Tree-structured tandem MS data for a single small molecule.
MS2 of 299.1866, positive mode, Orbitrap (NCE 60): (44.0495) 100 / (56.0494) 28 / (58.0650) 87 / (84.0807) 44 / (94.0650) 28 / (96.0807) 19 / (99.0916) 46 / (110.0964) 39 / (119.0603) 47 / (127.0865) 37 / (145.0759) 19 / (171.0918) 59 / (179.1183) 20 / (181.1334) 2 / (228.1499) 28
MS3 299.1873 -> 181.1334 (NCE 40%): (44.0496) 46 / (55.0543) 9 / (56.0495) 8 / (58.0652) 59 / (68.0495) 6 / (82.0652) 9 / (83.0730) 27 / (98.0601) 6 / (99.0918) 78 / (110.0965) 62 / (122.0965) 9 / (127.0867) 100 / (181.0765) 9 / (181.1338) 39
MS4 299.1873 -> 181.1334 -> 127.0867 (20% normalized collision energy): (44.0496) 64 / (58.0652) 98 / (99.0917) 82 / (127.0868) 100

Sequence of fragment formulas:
C17H23N4O+ -(C7H6N2)-> C10H17N2O+ -(C4H6)-> C6H11N2O+
adduct: [M+H]+
formula: C17H22N4O
smiles: C1(N2CCC(c3c[nH]c4ncccc34)CC2)CCN(C)C1=O
